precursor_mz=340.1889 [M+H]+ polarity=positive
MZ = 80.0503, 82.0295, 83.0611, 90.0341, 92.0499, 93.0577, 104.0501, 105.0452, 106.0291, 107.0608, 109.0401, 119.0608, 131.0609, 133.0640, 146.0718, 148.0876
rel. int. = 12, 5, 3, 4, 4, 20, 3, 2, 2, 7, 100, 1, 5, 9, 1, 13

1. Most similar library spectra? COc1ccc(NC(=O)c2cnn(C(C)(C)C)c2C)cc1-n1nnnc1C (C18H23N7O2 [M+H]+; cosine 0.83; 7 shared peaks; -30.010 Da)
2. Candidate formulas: C17H21N7O (+2.6 ppm), C12H21F4N7 (+6.4 ppm), C18H26FNO4 (-8.7 ppm); 33 CHNOPSFCl formulas within 10 ppm
3. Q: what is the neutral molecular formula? C17H21N7O
4. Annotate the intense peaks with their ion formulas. 148.0876 C8H10N3+; 131.0609 C8H7N2+; 109.0401 C5H5N2O+; 93.0577 C6H7N+; 92.0499 C6H6N+
5. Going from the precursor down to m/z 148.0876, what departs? C9H12N4O
6. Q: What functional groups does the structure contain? amide; benzene ring; pyrazole
7. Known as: 1-tert-butyl-3-methyl-N-[3-(5-methyl-1H-1,2,3,4-tetrazol-1-yl)phenyl]-1H-pyrazole-4-carboxamide
8. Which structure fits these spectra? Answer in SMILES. Cc1nn(C(C)(C)C)cc1C(=O)Nc1cccc(-n2nnnc2C)c1
9. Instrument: Bruker timsTOF Pro 2
10. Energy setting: 60 eV
11. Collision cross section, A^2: 181.2
